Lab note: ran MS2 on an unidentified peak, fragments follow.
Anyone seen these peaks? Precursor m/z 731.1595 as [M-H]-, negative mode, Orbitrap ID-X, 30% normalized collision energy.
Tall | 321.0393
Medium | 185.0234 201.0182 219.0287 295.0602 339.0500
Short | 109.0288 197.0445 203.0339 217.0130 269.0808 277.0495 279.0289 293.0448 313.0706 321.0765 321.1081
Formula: C37H32O16. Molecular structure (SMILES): COC(=O)C(Cc1ccc(O)c(O)c1)OC(=O)C=Cc1ccc(O)c2c1C(C(=O)OC(Cc1ccc(O)c(O)c1)C(=O)O)C(c1ccc(O)c(O)c1)O2. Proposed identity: 9'-Methyl lithospermate B.
